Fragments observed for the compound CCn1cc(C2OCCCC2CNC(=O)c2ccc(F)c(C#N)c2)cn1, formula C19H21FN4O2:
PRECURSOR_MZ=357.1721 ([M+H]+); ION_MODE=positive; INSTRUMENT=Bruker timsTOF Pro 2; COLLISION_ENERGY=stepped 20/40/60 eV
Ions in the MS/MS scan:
ProductMz	Abund	assignment
357.173	15	C19H22FN4O2+
193.134	100
181.134	41
175.124	11
149.108	53	C9H13N2+
148.020	26	C8H3FNO+
121.076	9	C7H9N2+
109.076	22	C6H9N2+
107.061	7
97.065	32	C6H9O+
94.065	11	C6H8N+
81.045	9	C4H5N2+
Collision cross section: 194.2
